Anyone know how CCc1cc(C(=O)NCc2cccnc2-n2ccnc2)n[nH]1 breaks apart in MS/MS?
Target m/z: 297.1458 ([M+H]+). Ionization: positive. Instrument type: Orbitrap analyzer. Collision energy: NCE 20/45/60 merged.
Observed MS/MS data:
80.0492 11
104.0492 9
108.0443 24
117.0444 9
123.0551 20
131.0602 43
141.0657 25
157.0632 8
158.0712 86
175.0980 30
279.1355 14
297.1458 100
